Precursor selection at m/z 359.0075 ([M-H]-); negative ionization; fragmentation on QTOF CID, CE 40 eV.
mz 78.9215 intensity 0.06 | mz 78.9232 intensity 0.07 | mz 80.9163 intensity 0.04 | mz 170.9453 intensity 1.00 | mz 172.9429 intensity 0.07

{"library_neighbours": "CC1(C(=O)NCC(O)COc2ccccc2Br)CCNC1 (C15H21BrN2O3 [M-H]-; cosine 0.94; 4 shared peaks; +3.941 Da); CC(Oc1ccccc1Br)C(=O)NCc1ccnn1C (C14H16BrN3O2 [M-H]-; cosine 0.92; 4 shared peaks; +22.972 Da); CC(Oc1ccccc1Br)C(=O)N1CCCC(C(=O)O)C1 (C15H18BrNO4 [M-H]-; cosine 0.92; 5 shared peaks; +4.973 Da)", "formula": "C13H17BrN2O3S", "precursor_ion": "C13H16BrN2O3S-", "fragments": "170.9453 C6H4BrO-", "groups": "amide; alcohol; secondary amine; thioether; benzene ring; aryl bromide", "smiles": "O=C(NCC(O)COc1ccccc1Br)C1CSCN1"}
